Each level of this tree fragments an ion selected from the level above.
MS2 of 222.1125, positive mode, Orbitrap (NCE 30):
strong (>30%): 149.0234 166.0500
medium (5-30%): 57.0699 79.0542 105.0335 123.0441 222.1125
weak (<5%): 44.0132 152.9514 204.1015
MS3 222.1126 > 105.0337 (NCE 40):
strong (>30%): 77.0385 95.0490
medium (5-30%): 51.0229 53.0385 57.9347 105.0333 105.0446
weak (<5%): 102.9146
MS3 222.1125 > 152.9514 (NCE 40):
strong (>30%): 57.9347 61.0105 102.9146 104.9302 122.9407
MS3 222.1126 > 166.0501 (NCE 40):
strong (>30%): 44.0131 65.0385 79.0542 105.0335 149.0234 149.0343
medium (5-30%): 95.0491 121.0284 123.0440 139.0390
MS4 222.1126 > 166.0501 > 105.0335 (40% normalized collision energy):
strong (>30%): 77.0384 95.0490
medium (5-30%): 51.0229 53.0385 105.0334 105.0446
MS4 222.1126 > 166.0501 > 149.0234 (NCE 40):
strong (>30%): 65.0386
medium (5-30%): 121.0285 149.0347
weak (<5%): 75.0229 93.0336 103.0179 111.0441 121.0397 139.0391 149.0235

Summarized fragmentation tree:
C12H16NO3+ -(C5H11NO2)-> C7H5O+
C12H16NO3+ -(C4H8)-> C8H8NO3+ -(CH3NO2)-> C7H5O+
C12H16NO3+ -(C4H8)-> C8H8NO3+ -(H3N)-> C8H5O3+
Adduct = [M+H]+
Formula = C12H15NO3
Smiles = CC(C)(C)NC(=O)c1ccc(C(=O)O)cc1
